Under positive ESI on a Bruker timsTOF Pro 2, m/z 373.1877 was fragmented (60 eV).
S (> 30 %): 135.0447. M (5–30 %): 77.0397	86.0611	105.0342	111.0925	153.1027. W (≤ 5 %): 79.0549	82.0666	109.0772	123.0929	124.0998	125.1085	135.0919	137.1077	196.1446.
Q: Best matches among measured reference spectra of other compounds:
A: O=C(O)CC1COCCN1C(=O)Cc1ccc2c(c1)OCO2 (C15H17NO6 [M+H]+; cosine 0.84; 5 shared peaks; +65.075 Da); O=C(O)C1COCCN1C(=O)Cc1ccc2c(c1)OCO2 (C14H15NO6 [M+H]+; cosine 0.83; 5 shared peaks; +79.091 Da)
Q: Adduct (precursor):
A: [M+H]+
Q: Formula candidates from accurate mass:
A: C12H30ClN6O3P (-0.3 ppm), C11H26ClFN8O3 (+1.0 ppm), C19H24N4O4 (+1.8 ppm); 73 CHNOPSFCl formulas within 10 ppm
Q: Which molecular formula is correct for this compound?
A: C19H24N4O4
Q: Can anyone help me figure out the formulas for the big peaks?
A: 135.0447 C8H7O2+; 86.0611 C4H8NO+; 77.0397 C6H5+
Q: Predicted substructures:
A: urea; benzene ring; morpholine; pyrazole
Q: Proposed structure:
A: c1(C2COCCN2C(=O)NCc2ccc3c(c2)OCO3)c(C)nn(C)c1C
